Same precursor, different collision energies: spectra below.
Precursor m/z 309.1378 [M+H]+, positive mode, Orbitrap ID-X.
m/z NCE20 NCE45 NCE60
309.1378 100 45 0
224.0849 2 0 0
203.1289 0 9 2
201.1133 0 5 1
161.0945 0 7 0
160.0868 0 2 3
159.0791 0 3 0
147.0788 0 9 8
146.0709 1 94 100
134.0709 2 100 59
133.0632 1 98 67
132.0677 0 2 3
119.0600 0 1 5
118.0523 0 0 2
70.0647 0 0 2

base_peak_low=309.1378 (C14H21N4O2S+); base_peak_high=146.0709 (C8H8N3+)
Formula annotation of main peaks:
146.0709 C8H8N3+, 134.0709 C7H8N3+, 133.0632 C7H7N3+
What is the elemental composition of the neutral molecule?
C14H20N4O2S
Candidate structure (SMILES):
CCCS(=O)(=O)N1CCN(c2nc3ccccc3[nH]2)CC1
